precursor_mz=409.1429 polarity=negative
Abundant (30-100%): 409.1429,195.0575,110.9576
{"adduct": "[M-H]-", "formula": "C22H23ClN4O2", "smiles": "Cc1nccn1-c1ncccc1CNC(=O)C1(c2ccccc2Cl)CCOCC1", "instrument": "Orbitrap ID-X", "collision_energy": "NCE 15%"}
